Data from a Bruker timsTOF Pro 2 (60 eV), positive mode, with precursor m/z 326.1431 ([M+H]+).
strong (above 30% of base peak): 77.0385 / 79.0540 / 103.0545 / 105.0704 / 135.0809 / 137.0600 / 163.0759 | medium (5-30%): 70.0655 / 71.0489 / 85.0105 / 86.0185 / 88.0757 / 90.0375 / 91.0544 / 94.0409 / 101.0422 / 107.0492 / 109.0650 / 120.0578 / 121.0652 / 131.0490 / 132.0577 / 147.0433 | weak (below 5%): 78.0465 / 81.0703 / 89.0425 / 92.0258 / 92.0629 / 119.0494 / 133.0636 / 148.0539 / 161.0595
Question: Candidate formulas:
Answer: C9H20F5N5S (-0.4 ppm), C16H23NO4S (+3.2 ppm), C12H23NO9 (-4.5 ppm), C14H26ClFNO2P (-4.8 ppm), C9H20FN7O3S (+8.0 ppm); 37 CHNOPSFCl formulas within 10 ppm
Question: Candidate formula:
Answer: C16H23NO4S
Question: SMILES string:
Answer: COc1ccc2c(c1)OCC(C(=O)NC(CCO)CSC)C2
